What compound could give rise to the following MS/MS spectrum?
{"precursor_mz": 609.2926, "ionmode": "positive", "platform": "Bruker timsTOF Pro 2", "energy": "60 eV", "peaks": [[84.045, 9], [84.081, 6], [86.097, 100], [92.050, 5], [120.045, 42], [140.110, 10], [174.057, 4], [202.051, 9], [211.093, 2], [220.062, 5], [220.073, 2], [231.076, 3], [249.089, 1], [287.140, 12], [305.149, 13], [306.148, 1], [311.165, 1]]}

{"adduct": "[2M+H]+", "formula": "C16H20N2O4", "groups": "carboxylic acid, amide, lactam, benzene ring", "smiles": "CC(C)CN1CC(C(=O)Nc2cccc(C(=O)O)c2)CC1=O"}
